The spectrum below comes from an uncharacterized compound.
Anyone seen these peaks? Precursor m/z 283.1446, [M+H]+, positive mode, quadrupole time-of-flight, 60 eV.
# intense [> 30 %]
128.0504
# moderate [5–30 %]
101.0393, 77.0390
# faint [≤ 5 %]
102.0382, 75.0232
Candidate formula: C17H18N2O2. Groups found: amide, benzene ring, pyridine, morpholine. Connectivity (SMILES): c1cccc2c(C(=O)N3CCOC4CCCC43)nccc12.
